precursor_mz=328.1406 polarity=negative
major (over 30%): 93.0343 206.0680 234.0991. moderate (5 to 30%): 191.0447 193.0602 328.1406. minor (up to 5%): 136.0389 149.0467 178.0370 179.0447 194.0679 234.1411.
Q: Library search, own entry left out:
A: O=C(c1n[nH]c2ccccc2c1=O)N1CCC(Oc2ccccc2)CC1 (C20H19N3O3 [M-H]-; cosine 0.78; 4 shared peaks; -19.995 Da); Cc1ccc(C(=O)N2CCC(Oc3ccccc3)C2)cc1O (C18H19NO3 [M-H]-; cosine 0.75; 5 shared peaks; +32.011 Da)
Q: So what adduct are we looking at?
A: [M-H]-
Q: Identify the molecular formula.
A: C16H19N5O3
Q: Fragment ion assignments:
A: 234.0991 C10H12N5O2-; 206.0680 C8H8N5O2-; 93.0343 C6H5O-
Q: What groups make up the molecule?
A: benzene ring, imidazole, pyrimidine
Q: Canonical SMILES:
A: Cn1c(=O)c2c(nc(N)n2CCCOc2ccccc2)n(C)c1=O
Q: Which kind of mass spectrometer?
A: Orbitrap ID-X
Q: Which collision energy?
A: NCE 15/20/30/60 merged
